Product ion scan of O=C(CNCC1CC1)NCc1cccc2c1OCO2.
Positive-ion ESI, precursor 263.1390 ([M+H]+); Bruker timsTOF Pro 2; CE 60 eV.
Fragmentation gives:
(77.0383 100.0) = C6H5+, (135.0445 44.4) = C8H7O2+, (105.0337 25.9) = C7H5O+, (79.0540 22.6) = C6H7+, (91.0539 4.1) = C7H7+,
(115.0545 3.7), (148.0532 2.1) = C9H8O2+
